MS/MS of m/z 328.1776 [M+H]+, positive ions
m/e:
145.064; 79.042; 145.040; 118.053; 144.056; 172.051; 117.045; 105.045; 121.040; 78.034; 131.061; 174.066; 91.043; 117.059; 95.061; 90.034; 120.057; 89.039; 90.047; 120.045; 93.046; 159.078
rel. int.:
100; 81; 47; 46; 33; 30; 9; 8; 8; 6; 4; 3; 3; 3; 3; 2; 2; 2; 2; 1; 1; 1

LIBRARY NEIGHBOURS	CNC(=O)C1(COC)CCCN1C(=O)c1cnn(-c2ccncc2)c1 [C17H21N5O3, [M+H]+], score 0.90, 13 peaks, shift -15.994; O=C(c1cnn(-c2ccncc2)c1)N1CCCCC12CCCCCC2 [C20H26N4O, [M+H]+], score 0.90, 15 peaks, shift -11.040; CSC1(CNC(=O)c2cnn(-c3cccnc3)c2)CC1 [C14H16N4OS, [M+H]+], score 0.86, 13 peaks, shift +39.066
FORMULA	C17H21N5O2
FRAGMENTS	172.051 C9H6N3O+; 144.056 C8H6N3+; 79.042 C5H5N+
RDBE	10
GROUPS	amide; lactam; pyridine; piperazine; pyrazole
SMILES	CC(C)CC1C(=O)NCCN1C(=O)c1cnn(-c2ccncc2)c1
INSTRUMENT	Bruker timsTOF Pro 2
COLLISION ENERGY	60 eV
CCS	186.3
